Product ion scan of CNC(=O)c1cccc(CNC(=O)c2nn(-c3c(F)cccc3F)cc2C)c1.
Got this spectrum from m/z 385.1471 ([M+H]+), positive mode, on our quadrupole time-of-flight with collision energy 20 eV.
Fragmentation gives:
strong (>30%): 148.0764 354.1060
medium (5-30%): 221.0529 385.1481
weak (<5%): 342.1416
CCS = 184.4
